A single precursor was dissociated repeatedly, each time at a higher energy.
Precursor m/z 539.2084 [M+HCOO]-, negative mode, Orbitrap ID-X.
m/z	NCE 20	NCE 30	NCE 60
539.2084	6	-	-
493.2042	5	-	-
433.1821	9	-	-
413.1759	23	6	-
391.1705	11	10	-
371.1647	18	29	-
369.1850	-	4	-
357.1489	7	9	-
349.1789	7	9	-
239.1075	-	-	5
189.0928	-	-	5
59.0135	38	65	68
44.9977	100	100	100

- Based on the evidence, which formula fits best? C26H32F2O7
- Which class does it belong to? Lipids and lipid-like molecules > Steroids and steroid derivatives > Pregnane steroids
- Any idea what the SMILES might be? CC(=O)OCC(=O)C1(OC(C)=O)C(C)CC2C3CC(F)C4=CC(=O)C=CC4(C)C3(F)C(O)CC21C
- Proposed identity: Diflorasone diacetate
